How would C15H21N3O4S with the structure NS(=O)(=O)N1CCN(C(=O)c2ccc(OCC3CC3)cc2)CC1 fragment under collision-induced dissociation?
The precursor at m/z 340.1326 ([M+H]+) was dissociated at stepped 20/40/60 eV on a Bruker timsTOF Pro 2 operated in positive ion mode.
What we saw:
93.0336 (116) 121.0287 (1000) 175.0761 (594) 261.1607 (69)
